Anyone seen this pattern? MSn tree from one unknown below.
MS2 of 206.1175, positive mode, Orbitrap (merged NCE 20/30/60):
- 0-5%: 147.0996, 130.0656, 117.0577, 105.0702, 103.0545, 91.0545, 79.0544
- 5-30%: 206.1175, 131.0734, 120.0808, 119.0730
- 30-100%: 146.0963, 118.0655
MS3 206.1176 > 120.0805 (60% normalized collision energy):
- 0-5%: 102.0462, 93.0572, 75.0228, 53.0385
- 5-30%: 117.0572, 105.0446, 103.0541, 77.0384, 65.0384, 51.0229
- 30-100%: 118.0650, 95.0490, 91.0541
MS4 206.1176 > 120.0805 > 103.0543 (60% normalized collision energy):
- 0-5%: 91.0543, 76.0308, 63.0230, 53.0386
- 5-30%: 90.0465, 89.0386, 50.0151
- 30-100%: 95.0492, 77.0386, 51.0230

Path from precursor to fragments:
C12H16NO2+ -(C4H6O2)-> C8H10N+ -(H3N)-> C8H7+
{"adduct": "[M+H]+", "formula": "C12H15NO2", "smiles": "CC(CC(=O)O)N1CCc2ccccc21"}
